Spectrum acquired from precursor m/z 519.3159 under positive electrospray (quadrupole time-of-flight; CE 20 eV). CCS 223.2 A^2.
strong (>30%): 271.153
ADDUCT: [2M+Na]+
FORMULA: C13H20N4O
PRECURSOR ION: C26H40N8NaO2+
RDBE: 6
